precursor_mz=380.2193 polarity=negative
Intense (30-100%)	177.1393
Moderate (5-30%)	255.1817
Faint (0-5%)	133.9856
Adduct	[M+HCOO]-
Neutral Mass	335.2209
Formula	C18H29N3O3
Precursor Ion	C19H30N3O5-
Fragments	177.1393 C11H17N2-
Smiles	C1CN(C(=O)Cc2c(C)nc(C(C)CC)nc2C)CCC1(O)CO
Instrument	Bruker timsTOF Pro 2
Collision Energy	40 eV
Ccs	207.3
